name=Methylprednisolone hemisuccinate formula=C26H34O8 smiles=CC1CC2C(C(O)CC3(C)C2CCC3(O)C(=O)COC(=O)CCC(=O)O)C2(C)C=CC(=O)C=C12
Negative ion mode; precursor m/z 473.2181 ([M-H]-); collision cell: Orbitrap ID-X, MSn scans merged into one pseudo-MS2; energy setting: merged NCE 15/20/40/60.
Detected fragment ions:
+++ (>30%): [343.190 [C21H27O4-]	341.174 [C21H25O4-]	294.125 [C19H18O3-]]
++ (5-30%): [309.149 [C20H21O3-]	125.060 [C7H9O2-]	193.065	135.081 [C9H11O-]	159.044 [C10H7O2-]	186.068 [C12H10O2-]	313.180 [C20H25O3-]	201.091 [C13H13O2-]	327.159 [C20H23O4-]]
+ (<5%): [373.201 [C22H29O5-]	165.070 [C13H9-]]
